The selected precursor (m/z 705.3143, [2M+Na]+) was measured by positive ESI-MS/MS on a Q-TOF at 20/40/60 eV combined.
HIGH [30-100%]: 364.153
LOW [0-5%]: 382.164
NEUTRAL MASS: 341.1627
FORMULA: C20H23NO4
FRAGMENTS: 364.153 C20H23NNaO4+
